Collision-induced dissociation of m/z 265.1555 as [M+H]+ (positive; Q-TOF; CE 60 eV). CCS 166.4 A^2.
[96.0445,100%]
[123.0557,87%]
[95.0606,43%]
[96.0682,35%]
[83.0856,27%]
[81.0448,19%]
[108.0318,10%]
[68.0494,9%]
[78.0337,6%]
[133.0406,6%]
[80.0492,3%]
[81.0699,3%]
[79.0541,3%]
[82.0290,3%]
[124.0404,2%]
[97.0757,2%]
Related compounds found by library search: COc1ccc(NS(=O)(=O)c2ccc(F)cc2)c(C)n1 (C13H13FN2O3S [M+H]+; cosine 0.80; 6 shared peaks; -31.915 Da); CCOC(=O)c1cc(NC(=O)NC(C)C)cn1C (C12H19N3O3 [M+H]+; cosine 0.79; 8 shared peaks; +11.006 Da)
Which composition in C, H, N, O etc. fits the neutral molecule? C14H20N2O3
What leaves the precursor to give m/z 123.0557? C8H14O2
Give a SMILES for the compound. COC(=O)c1cc(NC(=O)C2CCCCC2)cn1C
